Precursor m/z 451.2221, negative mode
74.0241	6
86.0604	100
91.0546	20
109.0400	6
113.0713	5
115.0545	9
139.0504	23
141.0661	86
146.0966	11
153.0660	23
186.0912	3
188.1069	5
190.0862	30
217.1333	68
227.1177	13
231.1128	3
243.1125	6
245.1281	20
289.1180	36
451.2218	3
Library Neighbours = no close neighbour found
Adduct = [M-H]-
Neutral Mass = 452.2311
Formula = C26H32N2O5
Fragments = 289.1180 C15H17N2O4-; 245.1281 C14H17N2O2-; 217.1333 C13H17N2O-; 190.0862 C11H12NO2-; 153.0660 C7H9N2O2-; 141.0661 C6H9N2O2-; 139.0504 C6H7N2O2-; 86.0604 C4H8NO-
Smiles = CCOC(=O)C(CCc1ccccc1)NC(C)C(=O)N(CC(=O)O)C1Cc2ccccc2C1
Name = Delapril
Instrument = Orbitrap ID-X
Collision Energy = 30% (normalized)
